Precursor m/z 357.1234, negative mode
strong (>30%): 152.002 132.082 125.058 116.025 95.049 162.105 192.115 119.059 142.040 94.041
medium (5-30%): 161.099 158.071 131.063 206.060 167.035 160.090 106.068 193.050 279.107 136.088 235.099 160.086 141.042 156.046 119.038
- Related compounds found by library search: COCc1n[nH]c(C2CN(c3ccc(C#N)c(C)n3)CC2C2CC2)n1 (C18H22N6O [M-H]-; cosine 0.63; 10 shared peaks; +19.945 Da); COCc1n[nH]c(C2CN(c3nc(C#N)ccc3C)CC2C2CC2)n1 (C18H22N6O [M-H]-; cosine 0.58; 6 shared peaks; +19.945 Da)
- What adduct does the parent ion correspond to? [M-H]-
- What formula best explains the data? C17H19ClN6O
- Precursor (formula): C17H18ClN6O-
- Annotated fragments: 192.115 C10H14N3O-; 152.002 C6H3ClN3-; 142.040 C8H4N3-; 116.025 C6H2N3-; 94.041 C4H4N3-
- Report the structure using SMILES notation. N1(c2ncc(C#N)cc2Cl)CC(c2nc(COC)n[nH]2)C(C2CC2)C1
- MS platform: Bruker timsTOF Pro 2
- Collision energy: 60 eV
- Collision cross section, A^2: 199.7
